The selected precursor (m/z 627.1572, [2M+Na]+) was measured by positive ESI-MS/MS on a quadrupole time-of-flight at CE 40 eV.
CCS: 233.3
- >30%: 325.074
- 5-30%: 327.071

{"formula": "C14H14N4O2S"}
